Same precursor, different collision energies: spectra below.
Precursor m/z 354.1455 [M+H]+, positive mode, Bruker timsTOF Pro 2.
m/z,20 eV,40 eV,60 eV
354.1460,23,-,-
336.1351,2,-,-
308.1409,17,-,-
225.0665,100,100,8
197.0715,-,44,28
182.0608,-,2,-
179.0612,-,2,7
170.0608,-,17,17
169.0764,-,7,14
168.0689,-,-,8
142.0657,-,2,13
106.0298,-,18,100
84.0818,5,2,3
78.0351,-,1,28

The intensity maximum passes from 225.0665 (C13H9N2O2+) at low energy to 106.0298 (C6H4NO+) at high energy.
Q: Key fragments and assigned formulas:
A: 308.1409 C18H18N3O2+; 225.0665 C13H9N2O2+; 197.0715 C12H9N2O+; 170.0608 C11H8NO+; 169.0764 C11H9N2+; 142.0657 C10H8N+; 106.0298 C6H4NO+; 78.0351 C5H4N+
Q: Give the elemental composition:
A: C19H19N3O4
Q: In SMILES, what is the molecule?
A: O=C(Nc1cccc(C(=O)N2CCCCC2C(=O)O)c1)c1cccnc1
